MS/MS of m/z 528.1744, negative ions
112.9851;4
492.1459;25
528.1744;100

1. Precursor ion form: [M-H]-
2. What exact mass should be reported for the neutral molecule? 529.1838
3. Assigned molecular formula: C28H22F3N7O
4. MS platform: Orbitrap ID-X
5. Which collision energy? 20% (normalized)
